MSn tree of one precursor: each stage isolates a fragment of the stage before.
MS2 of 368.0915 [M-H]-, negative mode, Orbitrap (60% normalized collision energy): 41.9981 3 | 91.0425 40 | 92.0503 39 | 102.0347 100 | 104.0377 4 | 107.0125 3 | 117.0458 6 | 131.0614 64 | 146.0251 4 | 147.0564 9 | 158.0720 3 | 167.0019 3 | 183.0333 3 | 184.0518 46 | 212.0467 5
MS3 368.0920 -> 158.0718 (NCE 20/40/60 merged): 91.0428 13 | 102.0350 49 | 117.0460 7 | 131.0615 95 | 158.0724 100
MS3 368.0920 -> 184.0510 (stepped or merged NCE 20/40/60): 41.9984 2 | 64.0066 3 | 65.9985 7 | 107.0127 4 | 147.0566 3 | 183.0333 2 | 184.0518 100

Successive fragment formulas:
C18H15ClN5O2- -(C9H7ClN2O2)-> C9H8N3-
C18H15ClN5O2- -(C8H9ClN2O)-> C10H6N3O-
FORMULA	C18H16ClN5O2
SMILES	C(=O)(Cc1cnn(-c2ccccc2)n1)Nc1ccc(Cl)c(NC(C)=O)c1
